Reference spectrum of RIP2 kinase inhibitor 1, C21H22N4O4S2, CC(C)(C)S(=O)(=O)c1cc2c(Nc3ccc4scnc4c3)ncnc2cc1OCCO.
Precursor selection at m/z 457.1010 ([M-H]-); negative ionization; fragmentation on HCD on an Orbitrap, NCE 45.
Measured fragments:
large, > 30 %: 293.0492 [C15H9N4OS-], 305.0490 [C16H9N4OS-]
medium, 5–30 %: 277.0543, 291.0335 [C15H7N4OS-], 292.0413, 319.0645 [C17H11N4OS-], 457.0999 [C21H21N4O4S2-]
small, ≤ 5 %: 174.9558, 335.0590
